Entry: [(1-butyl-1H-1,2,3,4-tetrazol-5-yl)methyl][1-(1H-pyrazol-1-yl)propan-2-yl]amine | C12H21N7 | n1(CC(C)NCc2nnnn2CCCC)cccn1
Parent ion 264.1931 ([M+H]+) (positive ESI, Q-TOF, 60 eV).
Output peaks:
strong (>30%): 70.0658 [C4H8N+] 81.0455 [C4H5N2+] 109.0768 [C6H9N2+]
medium (5-30%): 69.0455 [C3H5N2+] 71.0363 [CH3N4+] 82.0656
weak (<5%): 67.0433
